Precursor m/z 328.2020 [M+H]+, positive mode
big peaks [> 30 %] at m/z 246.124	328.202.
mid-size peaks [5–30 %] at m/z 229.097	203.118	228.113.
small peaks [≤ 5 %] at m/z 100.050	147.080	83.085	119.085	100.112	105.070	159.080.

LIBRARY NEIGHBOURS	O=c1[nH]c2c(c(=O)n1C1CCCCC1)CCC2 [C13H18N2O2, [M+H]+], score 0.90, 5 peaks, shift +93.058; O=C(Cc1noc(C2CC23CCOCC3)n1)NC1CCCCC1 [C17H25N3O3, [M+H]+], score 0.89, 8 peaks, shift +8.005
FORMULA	C19H25N3O2
PRECURSOR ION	C19H26N3O2+
SMILES	Cc1cccc(CCc2nc(CC(=O)NC3CCCCC3)no2)c1
INSTRUMENT	Orbitrap ID-X
COLLISION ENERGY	20% (normalized)
